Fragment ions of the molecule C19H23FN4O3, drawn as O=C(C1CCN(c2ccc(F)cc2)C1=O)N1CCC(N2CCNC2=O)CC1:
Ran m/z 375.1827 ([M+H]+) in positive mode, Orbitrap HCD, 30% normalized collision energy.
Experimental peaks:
m=67.0541 h=3 (C5H7+)
m=84.0807 h=14 (C5H10N+)
m=152.1181 h=6 (C8H14N3+)
m=170.1287 h=100 (C8H16N3O+)
m=206.0611 h=31 (C11H9FNO2+)
m=235.0878 h=9 (C12H12FN2O2+)
m=289.1346 h=6 (C16H18FN2O2+)
m=375.1820 h=4 (C19H24FN4O3+)
